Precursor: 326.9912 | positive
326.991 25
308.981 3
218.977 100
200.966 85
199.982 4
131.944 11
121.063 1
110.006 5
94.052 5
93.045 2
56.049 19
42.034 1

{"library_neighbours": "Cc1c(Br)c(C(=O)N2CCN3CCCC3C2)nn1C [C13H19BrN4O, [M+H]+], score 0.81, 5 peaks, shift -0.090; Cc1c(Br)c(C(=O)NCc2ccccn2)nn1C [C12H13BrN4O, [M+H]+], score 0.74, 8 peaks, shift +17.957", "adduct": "[M+H]+", "formula": "C11H11BrN4OS", "fragments": "200.966 C6H6BrN2O+; 110.006 C5H4NS+; 94.052 C5H6N2+", "smiles": "Cc1c(Br)c(C(=O)NN=Cc2ccsc2)nn1C", "name": "4-bromo-1,5-dimethyl-N'-(3-thienylmethylene)-1H-pyrazole-3-carbohydrazide", "instrument": "Orbitrap ID-X", "collision_energy": "merged NCE 20/30/60"}
